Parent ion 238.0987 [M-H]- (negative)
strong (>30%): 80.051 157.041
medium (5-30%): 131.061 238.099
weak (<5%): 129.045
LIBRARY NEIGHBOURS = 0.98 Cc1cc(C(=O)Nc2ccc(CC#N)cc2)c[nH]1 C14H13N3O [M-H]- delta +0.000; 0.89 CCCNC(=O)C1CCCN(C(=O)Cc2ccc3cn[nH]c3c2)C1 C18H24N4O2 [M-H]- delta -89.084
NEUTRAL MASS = 239.1059
CANDIDATE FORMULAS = C14H13N3O (+0.5 ppm), C6H15ClFN7 (-0.7 ppm), C6H17N5O3S (+3.2 ppm), C8H15F2N3O3 (-9.1 ppm); 10 CHNOPSFCl formulas within 10 ppm
FORMULA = C14H13N3O
GROUPS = amide, nitrile, benzene ring
SMILES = Cc1[nH]ccc1C(=O)Nc1ccc(CC#N)cc1
INSTRUMENT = Bruker timsTOF Pro 2
COLLISION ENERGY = 20 eV
CCS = 160.3
